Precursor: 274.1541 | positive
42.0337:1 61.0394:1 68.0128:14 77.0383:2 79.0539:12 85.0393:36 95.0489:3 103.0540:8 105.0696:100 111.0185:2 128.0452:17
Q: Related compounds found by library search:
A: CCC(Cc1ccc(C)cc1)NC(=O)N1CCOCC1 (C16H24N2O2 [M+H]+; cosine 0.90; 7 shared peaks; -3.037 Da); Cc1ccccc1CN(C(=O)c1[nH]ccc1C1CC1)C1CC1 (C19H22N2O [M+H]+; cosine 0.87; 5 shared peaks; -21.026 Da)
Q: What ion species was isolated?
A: [M+H]+
Q: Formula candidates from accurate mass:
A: C10H20ClN7 (-0.2 ppm), C12H23ClF3N (-1.1 ppm), C8H16FN9O (+2.3 ppm), C15H19N3O2 (-3.3 ppm); 6 CHNOPSFCl formulas within 5 ppm
Q: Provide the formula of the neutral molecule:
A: C15H19N3O2
Q: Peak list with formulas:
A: 128.0452 C4H6N3O2+, 105.0696 C8H9+, 103.0540 C8H7+, 85.0393 C3H5N2O+, 79.0539 C6H7+
Q: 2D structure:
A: CC(Nc1cc(=O)n(C(C)C)c(=O)[nH]1)c1ccccc1
Q: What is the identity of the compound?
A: Mavacamten
Q: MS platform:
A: Orbitrap ID-X
Q: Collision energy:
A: 60% (normalized)
